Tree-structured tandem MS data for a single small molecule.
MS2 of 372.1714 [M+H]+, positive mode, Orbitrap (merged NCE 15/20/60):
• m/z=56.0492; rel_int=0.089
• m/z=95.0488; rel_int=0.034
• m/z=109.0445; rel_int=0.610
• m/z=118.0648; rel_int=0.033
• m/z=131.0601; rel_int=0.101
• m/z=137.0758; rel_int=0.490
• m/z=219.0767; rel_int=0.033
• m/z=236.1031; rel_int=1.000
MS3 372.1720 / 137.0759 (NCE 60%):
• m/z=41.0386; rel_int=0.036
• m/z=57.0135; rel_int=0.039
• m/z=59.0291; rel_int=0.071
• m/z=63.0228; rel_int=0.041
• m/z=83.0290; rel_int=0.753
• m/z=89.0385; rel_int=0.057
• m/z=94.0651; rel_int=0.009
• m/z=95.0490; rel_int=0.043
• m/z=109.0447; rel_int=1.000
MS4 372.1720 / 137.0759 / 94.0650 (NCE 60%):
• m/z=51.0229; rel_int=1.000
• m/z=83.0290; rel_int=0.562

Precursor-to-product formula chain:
C20H23FN3O3+, minus C11H13N3O3 gives C9H10F+
{"formula": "C20H22FN3O3", "smiles": "CC(C)(NCC(O)Cn1c(-c2ccccc2)noc1=O)c1cccc(F)c1"}
